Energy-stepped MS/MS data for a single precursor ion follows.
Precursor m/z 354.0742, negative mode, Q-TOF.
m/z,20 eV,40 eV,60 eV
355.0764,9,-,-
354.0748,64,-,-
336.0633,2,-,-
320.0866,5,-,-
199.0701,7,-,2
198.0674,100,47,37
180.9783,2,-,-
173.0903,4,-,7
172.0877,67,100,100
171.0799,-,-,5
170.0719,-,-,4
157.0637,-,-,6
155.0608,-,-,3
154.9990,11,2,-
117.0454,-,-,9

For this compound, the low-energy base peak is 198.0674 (C11H8N3O-) and the high-energy base peak is 172.0877 (C10H10N3-).
Q: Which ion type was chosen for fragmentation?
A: [M-H]-
Q: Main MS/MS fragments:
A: 198.0674 C11H8N3O-; 172.0877 C10H10N3-; 154.9990 C7H7S2-
Q: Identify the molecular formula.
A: C18H17N3OS2
Q: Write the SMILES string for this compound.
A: C(=O)(Nc1ccccc1-c1nc(C)c[nH]1)C1SCCc2sccc21
